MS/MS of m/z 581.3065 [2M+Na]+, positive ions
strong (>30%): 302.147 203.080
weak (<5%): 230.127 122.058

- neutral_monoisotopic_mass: 279.1583
- Best-fit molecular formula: C14H21N3O3
- Which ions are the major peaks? 302.147 C14H21N3NaO3+, 122.058 C5H9NNaO+
- Putative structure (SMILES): CCN(CCC(=O)O)C(=O)c1ccn(C2CCCC2)n1
- MS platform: Bruker timsTOF Pro 2
- Energy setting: 60 eV
- CCS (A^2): 228.5
